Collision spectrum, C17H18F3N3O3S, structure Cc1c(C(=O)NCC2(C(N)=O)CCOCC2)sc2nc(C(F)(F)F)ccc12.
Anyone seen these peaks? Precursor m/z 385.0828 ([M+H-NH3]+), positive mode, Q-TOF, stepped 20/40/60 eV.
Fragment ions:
96.0806 = 2.2 [C6H10N+]
97.0657 = 22.3 [C6H9O+]
152.0307 = 3.4
172.0377 = 15.3
196.0045 = 4.4
216.0097 = 14.7
244.0044 = 100.0 [C10H5F3NOS+]
246.0030 = 5.8
261.0315 = 4.0 [C10H8F3N2OS+]
327.0773 = 9.9 [C15H14F3N2OS+]
328.0848 = 2.3
357.0882 = 32.5 [C16H16F3N2O2S+]
385.0843 = 16.7 [C17H16F3N2O3S+]
